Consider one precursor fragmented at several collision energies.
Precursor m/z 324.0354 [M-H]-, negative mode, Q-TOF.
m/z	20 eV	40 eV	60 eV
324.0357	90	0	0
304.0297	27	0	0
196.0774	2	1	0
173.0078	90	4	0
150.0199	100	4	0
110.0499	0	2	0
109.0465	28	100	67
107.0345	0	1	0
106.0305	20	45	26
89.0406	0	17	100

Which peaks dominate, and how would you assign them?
304.0297 C14H10NO5S-, 173.0078 C7H6FO2S-, 150.0199 C7H4NO3-, 109.0465 C7H6F-
Deduce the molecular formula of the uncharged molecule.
C14H12FNO5S
Tentative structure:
Cc1cccc(F)c1S(=O)(=O)Nc1ccc(C(=O)O)cc1O
